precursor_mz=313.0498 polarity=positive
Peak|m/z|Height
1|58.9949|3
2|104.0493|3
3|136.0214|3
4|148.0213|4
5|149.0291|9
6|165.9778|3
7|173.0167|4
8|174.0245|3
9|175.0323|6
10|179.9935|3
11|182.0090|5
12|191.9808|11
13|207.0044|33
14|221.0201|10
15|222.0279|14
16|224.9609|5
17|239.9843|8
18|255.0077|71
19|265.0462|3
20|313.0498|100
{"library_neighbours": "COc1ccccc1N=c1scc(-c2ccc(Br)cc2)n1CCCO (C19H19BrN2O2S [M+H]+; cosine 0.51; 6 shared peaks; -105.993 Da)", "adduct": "[M+H]+", "formula": "C13H16N2OS3", "fragments": "255.0077 C10H11N2S3+; 239.9843 C9H8N2S3+; 224.9609 C8H5N2S3+; 222.0279 C10H10N2S2+; 221.0201 C10H9N2S2+; 207.0044 C9H7N2S2+; 191.9808 C8H4N2S2+", "rdbe": "7", "groups": "thioether, thiophene, pyrimidine", "name": "6,6-dimethyl-2,4-bis(methylsulfanyl)-5,8-dihydro-6H-pyrano[4',3':4,5]thieno[2,3-d]pyrimidine", "smiles": "CSc1nc(SC)c2c3c(sc2n1)COC(C)(C)C3", "instrument": "Orbitrap ID-X, MSn scans merged into one pseudo-MS2", "collision_energy": "stepped or merged NCE 20/40/45/60"}
